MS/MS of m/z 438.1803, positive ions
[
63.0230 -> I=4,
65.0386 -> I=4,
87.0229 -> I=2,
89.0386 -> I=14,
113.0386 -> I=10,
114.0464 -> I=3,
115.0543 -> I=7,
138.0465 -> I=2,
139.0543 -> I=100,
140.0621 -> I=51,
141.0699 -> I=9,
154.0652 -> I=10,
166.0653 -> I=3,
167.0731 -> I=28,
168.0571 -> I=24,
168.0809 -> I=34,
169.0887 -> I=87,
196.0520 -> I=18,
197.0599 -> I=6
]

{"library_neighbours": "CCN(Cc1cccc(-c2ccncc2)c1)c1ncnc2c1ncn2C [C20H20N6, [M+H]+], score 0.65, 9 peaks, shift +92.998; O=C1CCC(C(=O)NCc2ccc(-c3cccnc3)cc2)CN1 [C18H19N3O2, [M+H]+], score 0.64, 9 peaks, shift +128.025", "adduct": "[M+H]+", "formula": "C27H23N3O3", "fragments": "169.0887 C12H11N+, 168.0809 C12H10N+, 167.0731 C12H9N+, 140.0621 C11H8+, 139.0543 C11H7+", "class": "Biphenyls and derivatives", "smiles": "CN(Cc1cccc(-c2ccncc2)c1)C(=O)Oc1ccc(-c2ccc(C(N)=O)cc2)cc1", "instrument": "Orbitrap ID-X, MSn scans merged into one pseudo-MS2", "collision_energy": "stepped or merged NCE 20/40/45/60"}
